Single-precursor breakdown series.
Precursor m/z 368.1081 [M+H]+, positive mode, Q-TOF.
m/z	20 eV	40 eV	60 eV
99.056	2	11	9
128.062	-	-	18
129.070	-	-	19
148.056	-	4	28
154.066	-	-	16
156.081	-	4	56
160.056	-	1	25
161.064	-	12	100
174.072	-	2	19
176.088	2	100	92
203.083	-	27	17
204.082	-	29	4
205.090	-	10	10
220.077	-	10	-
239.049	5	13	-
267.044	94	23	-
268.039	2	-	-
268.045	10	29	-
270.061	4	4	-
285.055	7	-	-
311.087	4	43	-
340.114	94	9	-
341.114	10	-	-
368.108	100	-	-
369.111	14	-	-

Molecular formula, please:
C16H18FN3O4S
Which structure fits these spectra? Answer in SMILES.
O=C1CN(S(=O)(=O)c2ccc(C(=O)N3CCC=C(F)C3)cc2)CCN1
Title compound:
4-[4-(5-fluoro-1,2,3,6-tetrahydropyridine-1-carbonyl)benzenesulfonyl]piperazin-2-one
